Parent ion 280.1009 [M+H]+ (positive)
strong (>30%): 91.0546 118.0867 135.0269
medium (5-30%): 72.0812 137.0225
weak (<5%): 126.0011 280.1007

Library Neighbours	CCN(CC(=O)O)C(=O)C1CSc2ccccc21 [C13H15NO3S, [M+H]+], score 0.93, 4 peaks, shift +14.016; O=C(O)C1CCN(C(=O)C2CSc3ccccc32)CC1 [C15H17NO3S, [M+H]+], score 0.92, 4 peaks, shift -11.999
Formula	C14H17NO3S
Smiles	CCCN(CC(=O)O)C(=O)C1CSc2ccccc21
Instrument	Bruker timsTOF Pro 2
Collision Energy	stepped 20/40/60 eV
Ccs	159.5
